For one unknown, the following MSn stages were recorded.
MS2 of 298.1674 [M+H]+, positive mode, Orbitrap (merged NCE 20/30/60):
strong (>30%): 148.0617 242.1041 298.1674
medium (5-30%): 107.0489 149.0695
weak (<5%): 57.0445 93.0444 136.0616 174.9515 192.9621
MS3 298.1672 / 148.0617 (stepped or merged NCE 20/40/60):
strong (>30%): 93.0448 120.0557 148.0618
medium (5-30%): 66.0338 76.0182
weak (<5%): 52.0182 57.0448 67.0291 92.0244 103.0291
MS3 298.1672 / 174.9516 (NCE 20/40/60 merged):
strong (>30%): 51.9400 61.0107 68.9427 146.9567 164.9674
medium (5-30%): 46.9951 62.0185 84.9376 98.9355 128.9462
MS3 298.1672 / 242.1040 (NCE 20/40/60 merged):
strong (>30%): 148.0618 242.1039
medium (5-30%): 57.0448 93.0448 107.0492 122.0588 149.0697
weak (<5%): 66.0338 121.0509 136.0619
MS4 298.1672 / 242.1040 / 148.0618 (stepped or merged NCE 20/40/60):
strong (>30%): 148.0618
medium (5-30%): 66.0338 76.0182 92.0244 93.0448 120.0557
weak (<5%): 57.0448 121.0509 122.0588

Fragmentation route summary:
C16H20N5O+, minus C10H14O gives C6H6N5+
C16H20N5O+, minus C4H8 gives C12H12N5O+, minus C6H6O gives C6H6N5+
1. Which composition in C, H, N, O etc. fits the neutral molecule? C16H19N5O
2. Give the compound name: 2OH-BNPP1
3. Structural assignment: C(C)(C)(C)n1nc(Cc2ccccc2O)c2c(N)ncnc21
